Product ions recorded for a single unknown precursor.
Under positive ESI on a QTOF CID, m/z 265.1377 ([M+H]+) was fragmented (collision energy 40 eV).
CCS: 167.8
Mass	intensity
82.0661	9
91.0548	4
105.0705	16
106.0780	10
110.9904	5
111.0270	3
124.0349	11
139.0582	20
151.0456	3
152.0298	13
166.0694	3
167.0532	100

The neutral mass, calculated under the [M+H]+ assumption, is 265.1377 - 1.0073 = 264.1304 Da.
17 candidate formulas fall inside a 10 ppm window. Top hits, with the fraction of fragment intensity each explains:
C14H20N2OS +3.0 ppm, 95%
C12H25O2PS -3.3 ppm, 22%
C7H17FN8S +8.8 ppm, 36%
m/z 152.0298 unexplained by C7H17FN8S; explained by C14H20N2OS as C8H8OS+.
Preferred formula C14H20N2OS -- +3.0 ppm, RDBE 6, strongest fragment support.
Candidate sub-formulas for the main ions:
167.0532 C9H11OS+, loss of C5H10N2
152.0298 C8H8OS+, loss of C6H13N2
139.0582 C8H11S+, loss of C6H10N2O
124.0349 C7H8S+, loss of C7H13N2O
82.0661 C5H8N+, loss of C9H13NOS
Everything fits C(=O)(NC(CC)CC#N)c1ccc(C(C)(C)C)s1, a C14H20N2OS molecule.
